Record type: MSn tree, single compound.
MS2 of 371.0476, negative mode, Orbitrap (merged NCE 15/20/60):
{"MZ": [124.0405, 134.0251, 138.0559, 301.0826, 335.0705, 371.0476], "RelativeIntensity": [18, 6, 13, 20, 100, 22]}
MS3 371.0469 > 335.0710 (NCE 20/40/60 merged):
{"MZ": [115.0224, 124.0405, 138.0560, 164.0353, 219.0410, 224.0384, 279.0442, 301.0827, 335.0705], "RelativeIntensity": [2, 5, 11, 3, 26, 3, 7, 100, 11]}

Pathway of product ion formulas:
C15H16ClN2O5S- -(ClH)-> C15H15N2O5S-
So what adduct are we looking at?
[M+Cl]-
Formula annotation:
C15H16N2O5S
SMILES:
CC1SC(C)C(=O)N(CC(=O)Nc2ccc3c(c2)OCO3)C1=O
